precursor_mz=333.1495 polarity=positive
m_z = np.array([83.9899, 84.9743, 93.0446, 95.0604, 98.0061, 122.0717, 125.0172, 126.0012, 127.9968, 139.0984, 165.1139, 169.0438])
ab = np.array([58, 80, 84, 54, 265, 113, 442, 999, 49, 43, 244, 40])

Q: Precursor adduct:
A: [M+H]+
Q: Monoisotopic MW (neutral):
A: 332.1419
Q: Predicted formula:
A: C15H20N6OS
Q: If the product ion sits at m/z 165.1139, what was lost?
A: C7H8N2OS
Q: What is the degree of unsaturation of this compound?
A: 9
Q: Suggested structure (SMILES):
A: Cc1nc(C(=O)N2CCN(c3ccnc(N(C)C)n3)CC2)cs1
Q: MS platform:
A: Bruker timsTOF Pro 2
Q: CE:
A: 60 eV
Q: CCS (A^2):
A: 176.9
